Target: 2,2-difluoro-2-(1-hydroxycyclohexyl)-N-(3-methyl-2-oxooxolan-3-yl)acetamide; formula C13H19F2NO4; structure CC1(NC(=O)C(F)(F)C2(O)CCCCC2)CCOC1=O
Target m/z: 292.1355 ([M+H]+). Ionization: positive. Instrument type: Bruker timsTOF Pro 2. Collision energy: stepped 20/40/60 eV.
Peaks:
abundant: 91.0550	109.0454 [C4H7F2O+]	111.0610	131.0673 [C7H9F2+]	139.0558 [C8H8FO+]	228.1201 [C12H16F2NO+]	246.1305 [C12H18F2NO2+]	254.1194
less abundant: 208.1140 [C9H16F2NO2+]	216.1201 [C11H16F2NO+]	226.1243 [C12H17FNO2+]	274.1256 [C13H18F2NO3+]
